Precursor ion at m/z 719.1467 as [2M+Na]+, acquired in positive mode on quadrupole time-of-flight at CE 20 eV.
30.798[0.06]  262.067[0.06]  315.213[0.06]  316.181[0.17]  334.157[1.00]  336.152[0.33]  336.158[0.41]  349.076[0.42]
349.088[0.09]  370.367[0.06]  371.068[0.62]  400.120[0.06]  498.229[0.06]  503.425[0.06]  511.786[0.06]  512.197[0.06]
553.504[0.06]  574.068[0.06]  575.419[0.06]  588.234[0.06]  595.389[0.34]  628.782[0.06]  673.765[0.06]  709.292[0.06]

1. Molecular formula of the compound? C16H16N2O5S
